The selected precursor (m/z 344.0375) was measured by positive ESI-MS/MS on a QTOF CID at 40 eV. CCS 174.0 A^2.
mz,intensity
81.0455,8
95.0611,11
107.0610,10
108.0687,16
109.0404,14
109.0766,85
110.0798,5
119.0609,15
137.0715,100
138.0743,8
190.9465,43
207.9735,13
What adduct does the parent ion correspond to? [M+H]+
Which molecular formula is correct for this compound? C14H12Cl2FN3O2
Substructure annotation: amide; benzene ring; imidazole; aryl fluoride; aryl chloride
Give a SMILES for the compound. c1(C(=O)NC2(c3ncc[nH]3)CCOC2)cc(F)c(Cl)cc1Cl
